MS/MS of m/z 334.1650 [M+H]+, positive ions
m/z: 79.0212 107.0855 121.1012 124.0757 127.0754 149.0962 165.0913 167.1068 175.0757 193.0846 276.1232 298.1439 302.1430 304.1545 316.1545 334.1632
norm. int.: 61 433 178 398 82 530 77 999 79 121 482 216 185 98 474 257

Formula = C18H23NO5
Fragments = 316.1545 C18H22NO4+, 276.1232 C15H18NO4+, 167.1068 C10H15O2+, 149.0962 C10H13O+, 107.0855 C8H11+
Class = Benzenoids > Benzene and substituted derivatives > Anilides
Smiles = COc1ccc(NC(=O)C2CC(=O)OC23CCOC(C)(C)C3)cc1
Instrument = Orbitrap ID-X
Collision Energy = NCE 20
